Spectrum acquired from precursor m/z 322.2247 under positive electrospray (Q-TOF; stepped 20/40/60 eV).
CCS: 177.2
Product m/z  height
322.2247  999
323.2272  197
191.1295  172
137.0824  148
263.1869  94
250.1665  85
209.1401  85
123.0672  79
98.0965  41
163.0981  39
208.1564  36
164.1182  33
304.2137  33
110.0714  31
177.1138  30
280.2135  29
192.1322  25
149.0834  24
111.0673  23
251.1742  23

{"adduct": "[M+H]+", "candidate_formulas": "C14H32N3O3P (-2.2 ppm), C15H32ClN3O2 (-2.7 ppm), C16H27N5O2 (+3.0 ppm), C15H31NO6 (+7.1 ppm), C13H31N5O2S (-7.5 ppm); 10 CHNOPSFCl formulas within 10 ppm", "formula": "C16H27N5O2", "fragments": "263.1869 C14H23N4O+; 250.1665 C12H20N5O+; 209.1401 C10H17N4O+; 191.1295 C10H15N4+; 163.0981 C8H11N4+; 137.0824 C6H9N4+; 123.0672 C5H7N4+; 98.0965 C6H12N+", "smiles": "CCC(CO)Nc1cc(N2CCCC(CNC(C)=O)C2)ncn1"}
